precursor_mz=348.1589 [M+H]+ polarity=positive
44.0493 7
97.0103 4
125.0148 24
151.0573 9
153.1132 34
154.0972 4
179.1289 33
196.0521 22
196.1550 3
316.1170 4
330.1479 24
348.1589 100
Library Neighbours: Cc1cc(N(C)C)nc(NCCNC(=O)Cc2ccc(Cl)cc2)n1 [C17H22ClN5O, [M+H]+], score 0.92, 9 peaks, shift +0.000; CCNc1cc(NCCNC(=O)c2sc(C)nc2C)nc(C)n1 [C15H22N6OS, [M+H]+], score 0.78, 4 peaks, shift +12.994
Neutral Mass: 347.1521
Formula: C22H21NO3
Precursor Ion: C22H22NO3+
Fragments: 330.1479 C22H20NO2+; 196.0521 C13H8O2+; 44.0493 C2H6N+
Smiles: Cc1c(Cc2ccccc2)c(=O)oc2c3c(ccc12)OCN(C1CC1)C3
Instrument: Orbitrap ID-X
Collision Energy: NCE 20/45/60 merged
